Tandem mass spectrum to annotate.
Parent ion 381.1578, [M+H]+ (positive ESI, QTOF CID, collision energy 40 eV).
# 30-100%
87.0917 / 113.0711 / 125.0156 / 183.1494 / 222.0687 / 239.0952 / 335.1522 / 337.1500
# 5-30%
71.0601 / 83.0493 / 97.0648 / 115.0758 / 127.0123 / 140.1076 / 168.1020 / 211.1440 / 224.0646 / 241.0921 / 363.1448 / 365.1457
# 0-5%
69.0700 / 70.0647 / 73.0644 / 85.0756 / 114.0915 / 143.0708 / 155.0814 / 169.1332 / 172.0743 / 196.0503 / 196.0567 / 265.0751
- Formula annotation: C19H25ClN2O4
- Putative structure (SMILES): CC(C)(CC(=O)O)CC(=O)N1CCN(C(=O)Cc2ccccc2Cl)CC1
